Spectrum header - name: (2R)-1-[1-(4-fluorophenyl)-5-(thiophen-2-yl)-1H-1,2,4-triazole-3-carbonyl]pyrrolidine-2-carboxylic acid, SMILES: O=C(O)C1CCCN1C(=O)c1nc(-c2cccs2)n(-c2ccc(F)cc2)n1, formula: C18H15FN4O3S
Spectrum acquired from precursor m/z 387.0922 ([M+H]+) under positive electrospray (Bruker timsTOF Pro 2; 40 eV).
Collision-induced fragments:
135.0360 : 9 | 272.0295 : 100 "C13H7FN3OS+" | 290.0404 : 6
Ion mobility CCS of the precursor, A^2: 187.1
